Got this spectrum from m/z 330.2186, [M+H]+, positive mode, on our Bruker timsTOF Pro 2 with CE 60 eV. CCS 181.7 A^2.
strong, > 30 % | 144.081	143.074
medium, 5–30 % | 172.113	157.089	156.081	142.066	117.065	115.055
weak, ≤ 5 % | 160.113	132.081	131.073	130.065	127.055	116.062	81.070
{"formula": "C19H27N3O2", "smiles": "c1(CCNC(=O)NC2CCC(O)CC2)c[nH]c2c(CC)cccc12", "name": "3-[2-(7-ethyl-1H-indol-3-yl)ethyl]-1-(4-hydroxycyclohexyl)urea"}
